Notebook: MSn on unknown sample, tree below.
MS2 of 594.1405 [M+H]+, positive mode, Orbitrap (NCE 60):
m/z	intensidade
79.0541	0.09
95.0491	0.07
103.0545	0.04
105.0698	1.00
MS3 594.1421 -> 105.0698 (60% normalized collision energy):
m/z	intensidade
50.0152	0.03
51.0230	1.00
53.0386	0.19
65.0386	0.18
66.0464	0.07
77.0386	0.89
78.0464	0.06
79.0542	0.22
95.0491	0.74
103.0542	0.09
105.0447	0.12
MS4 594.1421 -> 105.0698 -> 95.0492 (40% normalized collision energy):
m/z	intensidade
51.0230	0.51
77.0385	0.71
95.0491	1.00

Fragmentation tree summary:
C34H28NO5S2+ -(C26H19NO5S2)-> C8H9+
Deduce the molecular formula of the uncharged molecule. C34H27NO5S2. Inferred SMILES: COc1ccc(C(=O)c2ccccc2-c2ccc3c(c2)S(=O)(=O)Cc2cc(C(=O)NCc4ccc(C)cc4)sc2-3)cc1.
